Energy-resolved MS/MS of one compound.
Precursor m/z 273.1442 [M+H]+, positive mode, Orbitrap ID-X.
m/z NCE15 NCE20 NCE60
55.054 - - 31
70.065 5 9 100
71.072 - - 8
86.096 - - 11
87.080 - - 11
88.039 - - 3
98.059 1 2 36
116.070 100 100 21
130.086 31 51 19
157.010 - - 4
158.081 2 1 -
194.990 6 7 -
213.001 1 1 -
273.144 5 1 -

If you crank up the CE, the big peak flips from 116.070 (C5H10NO2+) to 70.065 (C4H8N+).
Annotate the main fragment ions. 130.086 C6H12NO2+; 116.070 C5H10NO2+; 98.059 C5H8NO+; 87.080 C5H11O+; 86.096 C5H12N+; 70.065 C4H8N+; 55.054 C4H7+
Proposed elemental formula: C12H20N2O5
Top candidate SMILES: O=C(NC(C(=O)N1CCCC1C(=O)O)C(C)C)OC
